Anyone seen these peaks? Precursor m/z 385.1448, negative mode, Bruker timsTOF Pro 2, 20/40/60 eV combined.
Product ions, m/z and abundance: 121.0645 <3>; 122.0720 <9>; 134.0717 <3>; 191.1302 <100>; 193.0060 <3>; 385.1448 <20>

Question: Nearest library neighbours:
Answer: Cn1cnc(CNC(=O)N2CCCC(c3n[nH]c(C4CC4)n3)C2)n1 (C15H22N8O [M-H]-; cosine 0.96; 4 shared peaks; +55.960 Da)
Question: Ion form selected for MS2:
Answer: [M-H]-
Question: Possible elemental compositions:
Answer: C20H23ClN4O2 (+2.9 ppm), C10H23FN8O5S (+6.4 ppm), C10H18F4N10O2 (-7.7 ppm); 112 CHNOPSFCl formulas within 10 ppm
Question: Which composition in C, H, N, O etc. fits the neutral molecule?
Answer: C20H23ClN4O2
Question: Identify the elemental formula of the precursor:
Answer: C20H22ClN4O2-
Question: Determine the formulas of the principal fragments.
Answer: 191.1302 C10H15N4-, 122.0720 C6H8N3-, 121.0645 C8H9O-
Question: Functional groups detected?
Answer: amide; benzene ring; piperidine; aryl chloride
Question: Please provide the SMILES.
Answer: O=C(Cc1cc(Cl)cc2c1OCC2)N1CCCC(c2n[nH]c(C3CC3)n2)C1
